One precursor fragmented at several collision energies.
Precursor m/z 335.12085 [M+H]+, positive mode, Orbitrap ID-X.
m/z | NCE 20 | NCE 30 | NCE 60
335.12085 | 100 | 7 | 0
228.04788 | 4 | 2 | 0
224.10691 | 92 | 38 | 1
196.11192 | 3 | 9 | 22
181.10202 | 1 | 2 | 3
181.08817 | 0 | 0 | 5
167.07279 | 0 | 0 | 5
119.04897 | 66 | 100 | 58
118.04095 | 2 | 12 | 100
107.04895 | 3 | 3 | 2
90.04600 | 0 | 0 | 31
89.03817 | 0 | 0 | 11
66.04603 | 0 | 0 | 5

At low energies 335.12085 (C20H19N2OS+) dominates the spectrum; 118.04095 (C8H6O+) does so at high energies.
FRAGMENTS: 224.10691 C15H14NO+; 196.11192 C14H14N+; 119.04897 C8H7O+; 118.04095 C8H6O+; 90.04600 C7H6+; 89.03817 C7H5+
FORMULA: C20H18N2OS
SMILES: Cc1ccc(NC(=O)c2ccc(CSc3ccccn3)cc2)cc1
NAME: N-(4-methylphenyl)-4-[(2-pyridinylthio)methyl]benzamide
